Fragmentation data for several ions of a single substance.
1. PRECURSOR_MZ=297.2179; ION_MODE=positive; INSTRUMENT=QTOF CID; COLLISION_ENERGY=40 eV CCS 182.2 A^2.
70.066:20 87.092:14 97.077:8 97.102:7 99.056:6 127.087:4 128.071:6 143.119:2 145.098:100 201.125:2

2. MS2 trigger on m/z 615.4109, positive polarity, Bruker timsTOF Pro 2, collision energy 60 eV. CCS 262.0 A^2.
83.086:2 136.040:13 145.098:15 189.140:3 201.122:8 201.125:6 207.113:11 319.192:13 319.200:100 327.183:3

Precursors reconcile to 296.2106 from 297.2179 as [M+H]+; 296.2108 from 615.4109 as [2M+Na]+.
1. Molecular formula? C16H28N2O3
2. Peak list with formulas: from the [2M+Na]+ precursor, 319.200 C16H28N2NaO3+, 207.113 C11H15N2O2+, 189.140 C12H17N2+, 145.098 C6H13N2O2+, 136.040 C7H6NO2+
3. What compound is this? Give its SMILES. CCC(=O)N1CCC(NC(=O)COC2CCCC(C)C2)C1
4. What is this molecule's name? 2-[(3-methylcyclohexyl)oxy]-N-(1-propanoylpyrrolidin-3-yl)acetamide
